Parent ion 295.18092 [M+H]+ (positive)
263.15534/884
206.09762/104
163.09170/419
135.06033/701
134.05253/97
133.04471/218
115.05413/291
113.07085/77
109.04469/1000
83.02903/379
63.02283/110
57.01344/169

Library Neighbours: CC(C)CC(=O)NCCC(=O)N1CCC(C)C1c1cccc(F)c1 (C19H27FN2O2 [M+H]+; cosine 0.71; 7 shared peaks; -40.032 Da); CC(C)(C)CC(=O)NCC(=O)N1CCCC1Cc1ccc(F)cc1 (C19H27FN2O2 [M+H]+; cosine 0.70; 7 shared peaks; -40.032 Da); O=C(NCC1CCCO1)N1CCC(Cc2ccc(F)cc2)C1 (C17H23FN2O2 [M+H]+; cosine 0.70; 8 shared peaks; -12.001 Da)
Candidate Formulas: C16H23FN2O2 (-2.4 ppm), C11H26N4O3S (+3.7 ppm), C17H27O2P (-4.2 ppm), C9H23FN8S (-4.8 ppm); 8 CHNOPSFCl formulas within 5 ppm
Formula: C16H23FN2O2
Smiles: COCC(C)NC(=O)N1CCC(Cc2ccc(F)cc2)C1
Instrument: Orbitrap ID-X, MSn scans merged into one pseudo-MS2
Collision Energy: merged NCE 20/30/40/60
